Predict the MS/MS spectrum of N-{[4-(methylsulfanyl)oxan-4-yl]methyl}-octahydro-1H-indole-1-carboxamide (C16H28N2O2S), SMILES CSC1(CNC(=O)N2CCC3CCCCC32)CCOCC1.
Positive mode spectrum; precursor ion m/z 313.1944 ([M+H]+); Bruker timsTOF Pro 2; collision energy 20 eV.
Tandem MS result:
m/z (Th) | Rel. Int. %
313.195 | 91
265.192 | 100
169.134 | 28
152.108 | 72
145.069 | 21
126.128 | 5
109.102 | 3
97.066 | 14
Collision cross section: 177.7
